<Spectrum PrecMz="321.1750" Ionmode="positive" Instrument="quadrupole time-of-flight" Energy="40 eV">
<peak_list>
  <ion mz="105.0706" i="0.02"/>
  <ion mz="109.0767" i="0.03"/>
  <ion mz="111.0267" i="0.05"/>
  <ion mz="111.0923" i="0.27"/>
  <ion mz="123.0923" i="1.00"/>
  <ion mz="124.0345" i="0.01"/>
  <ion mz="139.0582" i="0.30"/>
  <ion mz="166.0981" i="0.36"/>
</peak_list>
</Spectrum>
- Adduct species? [M+H]+
- Anyone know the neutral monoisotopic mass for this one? 320.1671
- Formula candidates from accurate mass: C16H24N4OS (+2.0 ppm), C21H21FN2 (-3.6 ppm), C18H22F2N2O (-7.2 ppm); 27 CHNOPSFCl formulas within 10 ppm
- Write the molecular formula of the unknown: C16H24N4OS
- Elucidated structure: Cc1cc(C(C)NC(=O)NCc2c(C)nn(C)c2C)c(C)s1
